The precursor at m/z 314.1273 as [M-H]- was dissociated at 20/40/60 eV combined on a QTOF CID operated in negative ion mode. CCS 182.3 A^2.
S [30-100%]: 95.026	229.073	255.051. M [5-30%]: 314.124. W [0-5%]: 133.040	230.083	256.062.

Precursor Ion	C15H16N5O3-
Fragments	255.051 C12H7N4O3-; 229.073 C11H9N4O2-; 95.026 C4H3N2O-
Formula	C15H17N5O3
Rdbe	10
Smiles	c1(NC(=O)c2ccc(=O)[nH]n2)cccc(NC(=O)NC(C)C)c1
Name	6-oxo-N-(3-{[(propan-2-yl)carbamoyl]amino}phenyl)-1,6-dihydropyridazine-3-carboxamide
